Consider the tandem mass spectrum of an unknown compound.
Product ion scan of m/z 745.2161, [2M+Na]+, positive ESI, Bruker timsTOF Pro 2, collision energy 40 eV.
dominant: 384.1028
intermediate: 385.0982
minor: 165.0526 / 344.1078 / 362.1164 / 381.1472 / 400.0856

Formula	C19H17F2NO4
Smiles	O(C)c1ccc(CNC(=O)C2CC2c2ccc(F)c(F)c2)cc1C(=O)O
